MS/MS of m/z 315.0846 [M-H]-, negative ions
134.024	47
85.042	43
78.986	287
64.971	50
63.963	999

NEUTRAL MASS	316.0915
FORMULA	C13H20N2O3S2
FRAGMENTS	78.986 CH3O2S-; 64.971 HO2S-; 63.963 O2S-
NAME	N-[1-(5-methylthiophen-2-yl)propan-2-yl]-1,1-dioxo-1lambda6-thiomorpholine-4-carboxamide
SMILES	Cc1ccc(CC(C)NC(=O)N2CCS(=O)(=O)CC2)s1
INSTRUMENT	Bruker timsTOF Pro 2
COLLISION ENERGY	60 eV
CCS	172.4
